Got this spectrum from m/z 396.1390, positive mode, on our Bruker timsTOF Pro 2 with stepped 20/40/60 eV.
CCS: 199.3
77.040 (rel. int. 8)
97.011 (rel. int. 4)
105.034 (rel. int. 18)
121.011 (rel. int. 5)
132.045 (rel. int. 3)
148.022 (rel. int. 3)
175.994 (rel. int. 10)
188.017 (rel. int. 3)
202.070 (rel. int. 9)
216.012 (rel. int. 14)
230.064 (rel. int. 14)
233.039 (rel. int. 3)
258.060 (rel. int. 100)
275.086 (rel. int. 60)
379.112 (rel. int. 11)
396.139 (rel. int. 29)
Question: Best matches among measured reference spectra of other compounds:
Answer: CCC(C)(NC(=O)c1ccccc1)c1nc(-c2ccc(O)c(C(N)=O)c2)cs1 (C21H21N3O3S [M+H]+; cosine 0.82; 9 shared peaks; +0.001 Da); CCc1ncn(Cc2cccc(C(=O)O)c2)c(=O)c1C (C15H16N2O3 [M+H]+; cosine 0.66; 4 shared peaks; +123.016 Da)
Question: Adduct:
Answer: [M+H]+
Question: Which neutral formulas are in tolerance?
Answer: C11H22FN9O2S2 (-1.2 ppm), C11H19F6N7S (-2.4 ppm), C21H21N3O3S (+3.4 ppm), C19H23FNO5P (+4.9 ppm); 137 CHNOPSFCl formulas within 10 ppm
Question: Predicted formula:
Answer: C21H21N3O3S
Question: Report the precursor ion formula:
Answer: C21H22N3O3S+
Question: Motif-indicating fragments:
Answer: 105.034 = benzoyl; 77.040 = phenyl
Question: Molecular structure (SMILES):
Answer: CCCC(NC(=O)c1ccccc1)c1nc(-c2ccc(O)c(C(N)=O)c2)cs1
